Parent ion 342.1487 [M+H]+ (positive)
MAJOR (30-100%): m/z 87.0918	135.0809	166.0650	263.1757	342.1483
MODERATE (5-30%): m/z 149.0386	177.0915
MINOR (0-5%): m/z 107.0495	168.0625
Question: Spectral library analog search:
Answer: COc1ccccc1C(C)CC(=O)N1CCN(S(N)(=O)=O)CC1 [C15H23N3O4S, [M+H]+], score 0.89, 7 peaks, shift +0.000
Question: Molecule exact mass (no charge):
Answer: 341.1409
Question: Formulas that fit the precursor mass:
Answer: C15H23N3O4S (+1.5 ppm), C20H20FNO3 (-3.8 ppm), C15H23F4NOS (-6.5 ppm), C14H26F2NO2PS (+7.1 ppm), C15H20FN3O5 (+8.0 ppm); 53 CHNOPSFCl formulas within 10 ppm
Question: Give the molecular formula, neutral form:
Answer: C15H23N3O4S
Question: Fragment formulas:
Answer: 263.1757 C15H23N2O2+; 135.0809 C9H11O+; 87.0918 C4H11N2+
Question: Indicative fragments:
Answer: 107.0495 = hydroxybenzyl
Question: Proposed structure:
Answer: CCOc1ccc(CCC(=O)N2CCN(S(N)(=O)=O)CC2)cc1
Question: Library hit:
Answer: 4-[3-(4-ethoxyphenyl)propanoyl]piperazine-1-sulfonamide
Question: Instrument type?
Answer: Bruker timsTOF Pro 2
Question: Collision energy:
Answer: 20 eV
Question: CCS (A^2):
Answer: 181.4
